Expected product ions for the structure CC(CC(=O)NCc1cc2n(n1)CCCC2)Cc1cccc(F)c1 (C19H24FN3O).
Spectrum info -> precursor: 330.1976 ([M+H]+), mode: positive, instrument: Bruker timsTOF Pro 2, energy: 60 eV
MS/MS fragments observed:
strong (>30%): 135.092
medium (5-30%): 91.055 [C7H7+] 109.045 [C7H6F+]
weak (<5%): 77.039 79.055 107.061 [C6H7N2+] 146.053 [C10H7F+]
CCS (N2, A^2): 172.0
